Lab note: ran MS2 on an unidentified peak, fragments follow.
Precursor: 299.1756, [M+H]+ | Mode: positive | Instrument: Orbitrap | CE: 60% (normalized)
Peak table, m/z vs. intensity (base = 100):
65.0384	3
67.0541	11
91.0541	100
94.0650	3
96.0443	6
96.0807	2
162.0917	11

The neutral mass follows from [M+H]+ as 299.1756 - 1.0073 = 298.1683 Da.
5 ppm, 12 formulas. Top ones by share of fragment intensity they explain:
C18H22N2O2 +0.7 ppm, 100%
C11H22N8S -1.6 ppm, 88%
C15H23FN2O3 -3.2 ppm, 100%
C13H23ClN6 +3.5 ppm, 96%
Fragment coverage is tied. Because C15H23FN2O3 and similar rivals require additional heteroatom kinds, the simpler C18H22N2O2 is chosen (+0.7 ppm; RDBE 9).
Explained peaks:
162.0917 C10H12NO+, loss of C8H11NO
96.0443 C5H6NO+, loss of C13H17NO
91.0541 C7H7+, loss of C11H16N2O2; benzyl/tropylium
67.0541 C5H7+, loss of C13H16N2O2
Structure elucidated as O=c1ccccn1CC1(O)CCN(Cc2ccccc2)CC1; its formula is C18H22N2O2.
